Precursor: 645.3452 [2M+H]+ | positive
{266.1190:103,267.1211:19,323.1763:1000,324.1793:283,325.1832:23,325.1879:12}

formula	C20H22N2O2
fragments	323.1763 C20H23N2O2+, 266.1190 C17H16NO2+
groups	amide, benzene ring
smiles	Cc1ccc(CCC(=O)Nc2ccc(C(=O)NC3CC3)cc2)cc1
instrument	Bruker timsTOF Pro 2
collision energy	20 eV
ccs	250.5
